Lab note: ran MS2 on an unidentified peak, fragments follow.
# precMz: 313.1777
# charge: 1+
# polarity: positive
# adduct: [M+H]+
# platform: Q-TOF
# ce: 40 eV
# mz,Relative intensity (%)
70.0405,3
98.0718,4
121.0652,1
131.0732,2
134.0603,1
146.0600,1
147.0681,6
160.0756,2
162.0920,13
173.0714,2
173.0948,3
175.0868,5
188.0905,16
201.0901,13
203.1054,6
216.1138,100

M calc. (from [M+H]+): 313.1777 - 1.0073 = 312.1704 Da
31 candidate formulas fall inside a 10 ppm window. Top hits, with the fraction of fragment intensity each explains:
C8H22ClFN10 +0.9 ppm, 80%
C16H20N6O +1.8 ppm, 91%
C13H21FN6O2 -1.9 ppm, 90%
C9H25N6O4P +9.4 ppm, 91%
Tied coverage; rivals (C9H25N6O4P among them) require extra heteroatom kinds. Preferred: C16H20N6O, +1.8 ppm, RDBE 10.
Peak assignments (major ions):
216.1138 C12H14N3O+, loss of C4H7N3
203.1054 C9H11N6+, loss of C7H10O
175.0868 C10H11N2O+, loss of C6H10N4
98.0718 C4H8N3+, loss of C12H13N3O
Match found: C16H20N6O / c1(-c2cnc(NCc3ncnn3CC)n2C)ccc(OC)cc1
